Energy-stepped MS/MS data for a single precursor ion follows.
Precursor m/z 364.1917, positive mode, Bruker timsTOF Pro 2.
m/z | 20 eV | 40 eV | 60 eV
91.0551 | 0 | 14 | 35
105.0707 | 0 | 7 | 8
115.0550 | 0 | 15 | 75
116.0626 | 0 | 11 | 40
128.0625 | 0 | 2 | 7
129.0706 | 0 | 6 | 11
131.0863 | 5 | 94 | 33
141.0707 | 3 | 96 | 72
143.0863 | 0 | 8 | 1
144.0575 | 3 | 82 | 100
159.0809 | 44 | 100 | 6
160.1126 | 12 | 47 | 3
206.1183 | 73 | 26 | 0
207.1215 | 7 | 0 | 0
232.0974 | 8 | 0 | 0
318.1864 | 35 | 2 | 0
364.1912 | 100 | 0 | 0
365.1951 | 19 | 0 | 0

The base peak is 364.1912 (C23H26NO3+) when the collision energy is low and 144.0575 (C10H8O+) when it is high.
Question: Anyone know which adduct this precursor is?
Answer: [M+H]+
Question: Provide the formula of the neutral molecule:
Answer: C23H25NO3
Question: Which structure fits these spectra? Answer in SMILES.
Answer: Cc1ccccc1C1CC1C(=O)N1CCC(C(=O)O)(c2ccccc2)CC1
